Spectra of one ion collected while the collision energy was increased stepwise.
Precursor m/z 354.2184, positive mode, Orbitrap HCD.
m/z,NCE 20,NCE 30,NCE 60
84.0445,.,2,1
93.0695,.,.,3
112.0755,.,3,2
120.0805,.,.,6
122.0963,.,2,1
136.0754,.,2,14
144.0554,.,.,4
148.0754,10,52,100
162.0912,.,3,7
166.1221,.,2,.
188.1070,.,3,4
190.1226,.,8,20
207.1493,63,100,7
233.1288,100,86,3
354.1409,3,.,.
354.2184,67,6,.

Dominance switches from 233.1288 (C13H17N2O2+) to 148.0754 (C9H10NO+) across the collision energy range.
ADDUCT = [M+H]+
FRAGMENTS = 233.1288 C13H17N2O2+, 207.1493 C12H19N2O+, 190.1226 C12H16NO+, 148.0754 C9H10NO+, 136.0754 C8H10NO+
FORMULA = C21H27N3O2
SMILES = COc1ccccc1N1CCC(CNC(=O)c2cc3c([nH]2)CCCC3)C1
